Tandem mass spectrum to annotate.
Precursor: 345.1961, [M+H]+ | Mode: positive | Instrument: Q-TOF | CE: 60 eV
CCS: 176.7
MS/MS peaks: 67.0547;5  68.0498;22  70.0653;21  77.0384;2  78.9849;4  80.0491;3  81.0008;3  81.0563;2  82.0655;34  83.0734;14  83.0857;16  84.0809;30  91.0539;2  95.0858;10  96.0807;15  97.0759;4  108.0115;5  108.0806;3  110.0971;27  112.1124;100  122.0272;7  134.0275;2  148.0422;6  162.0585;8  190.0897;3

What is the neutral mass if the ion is [M+H]+? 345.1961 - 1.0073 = 344.1888 Da.
Mass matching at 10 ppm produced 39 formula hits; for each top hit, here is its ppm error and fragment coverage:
C13H22F2N8O +1.0 ppm, 99%
C15H28N4O3S +1.8 ppm, 100%
C20H25FN2O2 -3.4 ppm, 99%
C18H24F4N2 +3.7 ppm, 99%
C16H21FN8 +4.4 ppm, 99%
Assigning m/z 78.9849 as CH3O2S+ works for C15H28N4O3S; the same peak has no subformula in C18H24F4N2.
Formula C15H28N4O3S matches the most product ion signal (+1.8 ppm, 4 rings plus double bonds).
Consistent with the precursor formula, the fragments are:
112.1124 C7H14N+, loss of C8H15N3O3S
110.0971 C7H12N+, loss of C8H17N3O3S
96.0807 C6H10N+, loss of C9H19N3O3S
84.0809 C5H10N+, loss of C10H19N3O3S; tetrahydropyridinium (piperidine type)
83.0857 C6H11+, loss of C9H18N4O3S
83.0734 C5H9N+, loss of C10H20N3O3S
82.0655 C5H8N+, loss of C10H21N3O3S
70.0653 C4H8N+, loss of C11H21N3O3S
68.0498 C4H6N+, loss of C11H23N3O3S
Annotated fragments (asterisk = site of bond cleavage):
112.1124 *C1CCN(*)CC1CC
110.0971 *C1CCN(*)CC1CC
The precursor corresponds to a C15H28N4O3S species with structure CCC1CN(S(C)(=O)=O)CCC1NC(C)C(=O)N(C)CCC#N.
